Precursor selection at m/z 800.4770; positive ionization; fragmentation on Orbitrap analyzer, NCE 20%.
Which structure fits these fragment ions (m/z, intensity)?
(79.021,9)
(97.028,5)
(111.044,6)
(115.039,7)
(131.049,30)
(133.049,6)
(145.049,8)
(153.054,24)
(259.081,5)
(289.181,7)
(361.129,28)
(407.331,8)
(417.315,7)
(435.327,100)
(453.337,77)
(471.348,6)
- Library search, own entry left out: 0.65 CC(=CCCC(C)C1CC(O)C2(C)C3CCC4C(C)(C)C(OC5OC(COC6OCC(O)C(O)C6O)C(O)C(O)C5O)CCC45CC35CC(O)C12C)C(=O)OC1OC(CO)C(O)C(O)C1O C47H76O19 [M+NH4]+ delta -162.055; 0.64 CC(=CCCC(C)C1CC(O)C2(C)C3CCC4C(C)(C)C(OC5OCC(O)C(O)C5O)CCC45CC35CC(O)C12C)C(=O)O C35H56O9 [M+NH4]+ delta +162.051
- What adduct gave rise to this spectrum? [M+NH4]+
- Based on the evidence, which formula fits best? C41H66O14
- Likely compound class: Steroids and steroid derivatives / Steroidal glycosides
- Proposed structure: CC(=CCCC(C)C1CC(O)C2(C)C3CCC4C(C)(C)C(OC5OCC(O)C(O)C5OC5OC(CO)C(O)C(O)C5O)CCC45CC35CC(O)C12C)C(=O)O
